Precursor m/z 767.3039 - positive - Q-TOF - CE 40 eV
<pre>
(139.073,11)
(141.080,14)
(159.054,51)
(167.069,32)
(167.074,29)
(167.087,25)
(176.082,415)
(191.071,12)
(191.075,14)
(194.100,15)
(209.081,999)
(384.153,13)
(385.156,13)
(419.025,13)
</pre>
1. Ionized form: [2M+H]+
2. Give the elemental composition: C20H21N3O5
3. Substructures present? carboxylic acid, amide, methoxy, benzene ring, pyrazole
4. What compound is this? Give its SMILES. COc1ccc(C(CC(=O)O)NC(=O)Cc2n[nH]c3ccccc23)cc1OC
5. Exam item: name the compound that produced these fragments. 3-(3,4-dimethoxyphenyl)-3-[2-(1H-indazol-3-yl)acetamido]propanoic acid
